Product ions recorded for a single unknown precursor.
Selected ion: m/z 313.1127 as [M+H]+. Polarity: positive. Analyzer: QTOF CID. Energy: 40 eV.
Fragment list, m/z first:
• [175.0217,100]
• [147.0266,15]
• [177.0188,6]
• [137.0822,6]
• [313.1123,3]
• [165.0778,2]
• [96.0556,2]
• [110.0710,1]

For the [M+H]+ case the neutral comes to 313.1127 - 1.0073 = 312.1054 Da.
Mass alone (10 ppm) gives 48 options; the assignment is C16H16N4OS, error +3.0 ppm, RDBE 11.
Reading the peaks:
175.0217 C10H7OS+, loss of C6H10N4
147.0266 C9H7S+, loss of C7H10N4O
137.0822 C6H9N4+, loss of C10H8OS
Observed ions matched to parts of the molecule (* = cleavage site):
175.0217 *C(=O)c1sc2ccccc2c1C
147.0266 *c1sc2ccccc2c1C
137.0822 *N1CCn2c(C)nnc2C1
The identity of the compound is Cc1c(C(=O)N2CCn3c(C)nnc3C2)sc2ccccc12, formula C16H16N4OS.
